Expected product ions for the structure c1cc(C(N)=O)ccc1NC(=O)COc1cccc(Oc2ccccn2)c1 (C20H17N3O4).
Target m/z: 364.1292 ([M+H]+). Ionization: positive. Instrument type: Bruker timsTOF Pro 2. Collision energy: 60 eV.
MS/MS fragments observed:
high (>30%): 132.044 [C8H6NO+], 104.050 [C7H6N+], 77.039 [C6H5+], 78.034 [C5H4N+], 120.045 [C7H6NO+], 105.057 [C7H7N+], 106.066 [C7H8N+], 160.040 [C9H6NO2+].
Ion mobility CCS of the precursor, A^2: 175.8
